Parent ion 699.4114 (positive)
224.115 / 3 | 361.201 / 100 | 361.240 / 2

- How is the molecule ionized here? [2M+Na]+
- Anyone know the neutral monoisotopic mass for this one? 338.2107
- MolecularFormula: C20H26N4O
- Formula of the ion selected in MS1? C40H52N8NaO2+
- Main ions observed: 361.201 C20H26N4NaO+, 224.115 C12H15N3Na+
- Elucidated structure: CN(Cc1nccn1Cc1ccccc1)C(=O)NC(C1CC1)C1CC1
- Record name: 1-[(1-benzyl-1H-imidazol-2-yl)methyl]-3-(dicyclopropylmethyl)-1-methylurea
- MS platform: Bruker timsTOF Pro 2
- Collision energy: 40 eV
- CCS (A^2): 269.2
